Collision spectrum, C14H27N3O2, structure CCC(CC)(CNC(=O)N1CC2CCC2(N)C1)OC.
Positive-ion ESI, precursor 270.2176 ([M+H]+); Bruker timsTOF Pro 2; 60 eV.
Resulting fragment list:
strong (>30%): 77.0391 [C6H5+] 79.0548 [C6H7+] 97.0401 [C4H5N2O+]
medium (5-30%): 80.0498 [C5H6N+] 81.0576 [C5H7N+] 85.0401 [C3H5N2O+] 94.0659 [C6H8N+] 96.0812 [C6H10N+]
